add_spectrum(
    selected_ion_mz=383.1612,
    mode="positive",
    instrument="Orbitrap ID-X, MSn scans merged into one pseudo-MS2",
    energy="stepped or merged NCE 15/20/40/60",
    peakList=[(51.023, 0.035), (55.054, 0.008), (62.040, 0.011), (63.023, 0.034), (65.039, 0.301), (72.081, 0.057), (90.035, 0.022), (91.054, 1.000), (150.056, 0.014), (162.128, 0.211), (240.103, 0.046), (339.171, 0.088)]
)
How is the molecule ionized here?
[M+H]+
Calculated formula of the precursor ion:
C18H24FN2O6+
Which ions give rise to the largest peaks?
162.128 C11H16N+; 91.054 C7H7+; 65.039 C5H5+
Which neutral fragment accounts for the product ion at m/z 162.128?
C7H8FNO6
Neutral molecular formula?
C18H23FN2O6
Total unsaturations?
8
Which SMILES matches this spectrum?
CC(C)C(NC(=O)OCc1ccccc1)C(=O)NC(CC(=O)O)C(=O)CF
